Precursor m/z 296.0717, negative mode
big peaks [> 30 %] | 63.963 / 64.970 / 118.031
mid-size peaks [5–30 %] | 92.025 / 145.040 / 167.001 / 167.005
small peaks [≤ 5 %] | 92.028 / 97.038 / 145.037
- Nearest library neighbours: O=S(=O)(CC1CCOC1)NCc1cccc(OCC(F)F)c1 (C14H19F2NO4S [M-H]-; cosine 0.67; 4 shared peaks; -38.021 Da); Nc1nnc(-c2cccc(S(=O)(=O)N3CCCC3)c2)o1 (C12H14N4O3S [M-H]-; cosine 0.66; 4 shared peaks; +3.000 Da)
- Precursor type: [M-H]-
- Neutral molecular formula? C12H15N3O4S
- Inferred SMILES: COc1ccc(CNS(=O)(=O)c2c(N)noc2C)cc1
- Instrument: Bruker timsTOF Pro 2
- Collision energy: 60 eV
- Collision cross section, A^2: 167.5
